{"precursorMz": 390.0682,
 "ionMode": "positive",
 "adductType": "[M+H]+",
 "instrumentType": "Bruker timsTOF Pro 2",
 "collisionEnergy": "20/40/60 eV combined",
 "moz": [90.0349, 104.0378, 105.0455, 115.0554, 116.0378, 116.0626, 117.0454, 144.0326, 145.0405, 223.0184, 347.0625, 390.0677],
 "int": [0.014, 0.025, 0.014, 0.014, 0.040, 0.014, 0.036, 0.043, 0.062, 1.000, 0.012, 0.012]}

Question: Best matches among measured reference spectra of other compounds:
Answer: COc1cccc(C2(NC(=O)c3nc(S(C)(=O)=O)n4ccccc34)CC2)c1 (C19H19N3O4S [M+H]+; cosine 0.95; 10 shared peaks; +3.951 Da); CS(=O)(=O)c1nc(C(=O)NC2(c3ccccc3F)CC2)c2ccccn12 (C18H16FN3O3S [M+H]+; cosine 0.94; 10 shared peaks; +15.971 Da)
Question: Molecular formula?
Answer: C18H16ClN3O3S
Question: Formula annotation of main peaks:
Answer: 145.0405 C8H5N2O+, 117.0454 C7H5N2+
Question: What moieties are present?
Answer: amide, sulfone, benzene ring, pyridine, imidazole, aryl chloride
Question: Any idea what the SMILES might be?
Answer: CS(=O)(=O)c1nc(C(=O)NC2(c3cccc(Cl)c3)CC2)c2ccccn12
